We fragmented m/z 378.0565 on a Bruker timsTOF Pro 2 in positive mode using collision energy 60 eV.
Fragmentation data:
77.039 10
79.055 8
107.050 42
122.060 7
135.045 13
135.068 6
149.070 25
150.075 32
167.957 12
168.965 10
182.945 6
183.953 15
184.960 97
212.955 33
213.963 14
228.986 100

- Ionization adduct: [M+H]+
- State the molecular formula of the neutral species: C15H16BrN5O2
- Functional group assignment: methoxy; aniline nitrogen; benzene ring; aryl bromide
- Propose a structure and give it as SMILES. COc1cc(Br)c(CNc2ccc3nc(C)nn3n2)cc1OC
